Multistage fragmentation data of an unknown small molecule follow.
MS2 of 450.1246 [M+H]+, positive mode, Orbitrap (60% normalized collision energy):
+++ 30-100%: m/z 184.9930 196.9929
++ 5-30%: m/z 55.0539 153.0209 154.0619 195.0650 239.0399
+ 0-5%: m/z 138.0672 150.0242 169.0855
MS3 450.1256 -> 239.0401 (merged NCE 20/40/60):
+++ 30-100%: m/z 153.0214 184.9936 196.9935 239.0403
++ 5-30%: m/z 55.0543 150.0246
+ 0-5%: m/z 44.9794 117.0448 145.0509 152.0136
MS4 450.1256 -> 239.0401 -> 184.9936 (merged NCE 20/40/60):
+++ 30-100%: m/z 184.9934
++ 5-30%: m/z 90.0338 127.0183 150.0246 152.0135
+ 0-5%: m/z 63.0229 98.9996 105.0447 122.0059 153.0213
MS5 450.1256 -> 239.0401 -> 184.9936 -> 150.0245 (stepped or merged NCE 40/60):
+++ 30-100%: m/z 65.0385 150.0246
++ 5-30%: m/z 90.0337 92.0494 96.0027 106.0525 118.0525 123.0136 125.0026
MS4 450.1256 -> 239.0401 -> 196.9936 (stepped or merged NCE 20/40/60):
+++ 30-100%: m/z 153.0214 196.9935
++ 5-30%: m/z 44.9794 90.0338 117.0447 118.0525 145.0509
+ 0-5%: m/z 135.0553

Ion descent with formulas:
C21H25ClN3O4S+ -(C10H13NO4)-> C11H12ClN2S+ -(C4H6)-> C7H6ClN2S+ -(Cl)-> C7H6N2S+
C21H25ClN3O4S+ -(C10H13NO4)-> C11H12ClN2S+ -(C3H6)-> C8H6ClN2S+
FORMULA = C21H24ClN3O4S
SMILES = COc1cc(C(=O)NC(=S)Nc2cccc(Cl)c2N2CCCC2)cc(OC)c1OC
NAME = N-{[3-chloro-2-(pyrrolidin-1-yl)phenyl]carbamothioyl}-3,4,5-trimethoxybenzamide
